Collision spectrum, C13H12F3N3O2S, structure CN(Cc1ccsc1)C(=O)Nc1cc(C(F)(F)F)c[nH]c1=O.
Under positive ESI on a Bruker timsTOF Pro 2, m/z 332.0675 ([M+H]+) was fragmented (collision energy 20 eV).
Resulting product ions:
97.0112,"100.0"
128.0532,"12.3"
154.0326,"4.0"
205.0226,"21.0"
275.0465,"2.4"
